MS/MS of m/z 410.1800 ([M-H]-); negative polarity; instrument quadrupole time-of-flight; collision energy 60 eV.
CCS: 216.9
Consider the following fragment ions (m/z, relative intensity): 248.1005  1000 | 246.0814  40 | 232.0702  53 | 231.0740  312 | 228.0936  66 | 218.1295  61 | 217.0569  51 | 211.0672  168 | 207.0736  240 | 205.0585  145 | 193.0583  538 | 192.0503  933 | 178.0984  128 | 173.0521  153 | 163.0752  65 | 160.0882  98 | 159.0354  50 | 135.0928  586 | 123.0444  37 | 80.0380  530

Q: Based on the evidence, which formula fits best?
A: C22H23F2N5O
Q: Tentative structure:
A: c1cc(F)cc(F)c1-c1cn2c(n1)CCC(NC(=O)c1cnc3n1C(C)CCC3)C2
